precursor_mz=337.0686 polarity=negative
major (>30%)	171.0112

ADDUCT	[M-H]-
CANDIDATE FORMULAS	C15H18N2O3S2 (0.0 ppm), C10H11ClN10O2 (+1.1 ppm), C10H10F4N6O3 (+2.4 ppm), C10H19ClN6OS2 (+2.5 ppm), C12H16F6O2S (-4.9 ppm); 54 CHNOPSFCl formulas within 5 ppm
FORMULA	C15H18N2O3S2
PRECURSOR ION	C15H17N2O3S2-
SMILES	CCc1ccc(C(C)=NNS(=O)(=O)c2ccc(OC)cc2)s1
INSTRUMENT	Orbitrap ID-X
COLLISION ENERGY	NCE 20
